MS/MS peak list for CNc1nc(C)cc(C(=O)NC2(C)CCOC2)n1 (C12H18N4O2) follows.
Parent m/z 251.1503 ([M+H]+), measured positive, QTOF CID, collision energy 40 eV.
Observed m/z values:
strong (>30%): 95.061 [C5H7N2+] 122.072 [C6H8N3+]
medium (5-30%): 81.046 149.083 [C7H9N4+]
weak (<5%): 105.046 [C6H5N2+] 124.088 [C6H10N3+] 167.093 [C7H11N4O+]
Ion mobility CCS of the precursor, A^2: 165.7
